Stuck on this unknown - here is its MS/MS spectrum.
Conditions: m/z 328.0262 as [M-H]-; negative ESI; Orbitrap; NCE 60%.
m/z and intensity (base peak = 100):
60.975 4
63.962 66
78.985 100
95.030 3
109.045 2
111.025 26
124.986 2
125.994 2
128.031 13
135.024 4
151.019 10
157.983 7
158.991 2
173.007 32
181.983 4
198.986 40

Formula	C14H10F3NO3S
Smiles	O=C(CS(=O)(=O)c1ccc(F)cc1)Nc1ccc(F)cc1F
